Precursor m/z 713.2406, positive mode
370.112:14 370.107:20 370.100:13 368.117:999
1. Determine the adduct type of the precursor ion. [2M+Na]+
2. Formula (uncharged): C16H19N5O2S
3. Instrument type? Bruker timsTOF Pro 2
4. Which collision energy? stepped 20/40/60 eV
5. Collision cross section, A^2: 257.7
